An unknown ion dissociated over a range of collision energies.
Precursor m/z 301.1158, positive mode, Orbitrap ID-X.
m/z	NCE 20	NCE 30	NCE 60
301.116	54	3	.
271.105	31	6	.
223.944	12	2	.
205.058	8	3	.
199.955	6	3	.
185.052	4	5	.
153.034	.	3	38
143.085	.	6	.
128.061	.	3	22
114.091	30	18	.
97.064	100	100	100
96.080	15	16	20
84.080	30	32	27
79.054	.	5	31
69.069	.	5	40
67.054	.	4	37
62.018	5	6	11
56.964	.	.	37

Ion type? [M+H-H2O]+. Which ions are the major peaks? 271.105 C13H14F3N2O+; 114.091 C6H12NO+; 97.064 C6H9O+; 96.080 C6H10N+; 84.080 C5H10N+; 79.054 C6H7+; 69.069 C5H9+; 67.054 C5H7+. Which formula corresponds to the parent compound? C14H17F3N2O3. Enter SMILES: FC(F)(F)c1ccccc1NC(=O)NCC1(O)CCOCC1.
